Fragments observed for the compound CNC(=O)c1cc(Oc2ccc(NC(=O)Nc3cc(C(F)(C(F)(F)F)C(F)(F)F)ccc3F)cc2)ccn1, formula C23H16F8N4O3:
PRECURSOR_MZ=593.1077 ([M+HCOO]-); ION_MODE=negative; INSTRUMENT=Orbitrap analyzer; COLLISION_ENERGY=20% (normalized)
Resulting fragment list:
strong (>30%): 278.0209
medium (5-30%): 547.1013 [C23H15F8N4O3-]
weak (<5%): 527.0952 [C23H14F7N4O3-]
